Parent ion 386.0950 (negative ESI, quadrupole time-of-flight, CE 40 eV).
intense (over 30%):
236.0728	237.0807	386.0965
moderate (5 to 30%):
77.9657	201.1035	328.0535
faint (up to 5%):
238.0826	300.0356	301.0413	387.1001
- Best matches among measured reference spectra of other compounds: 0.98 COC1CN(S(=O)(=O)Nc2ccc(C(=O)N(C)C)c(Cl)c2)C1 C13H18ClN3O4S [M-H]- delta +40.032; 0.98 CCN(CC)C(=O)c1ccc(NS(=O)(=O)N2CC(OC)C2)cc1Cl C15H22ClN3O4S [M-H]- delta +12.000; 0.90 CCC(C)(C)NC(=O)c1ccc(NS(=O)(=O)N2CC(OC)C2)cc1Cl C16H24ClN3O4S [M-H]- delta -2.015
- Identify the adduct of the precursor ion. [M-H]-
- Empirical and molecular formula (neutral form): C16H22ClN3O4S
- State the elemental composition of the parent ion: C16H21ClN3O4S-
- Key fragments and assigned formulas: 328.0535 C13H15ClN3O3S-; 237.0807 C12H14ClN2O-; 201.1035 C12H13N2O-; 77.9657 NO2S-
- Molecular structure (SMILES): COC1CN(S(=O)(=O)Nc2ccc(C(=O)N3CCCCC3)c(Cl)c2)C1
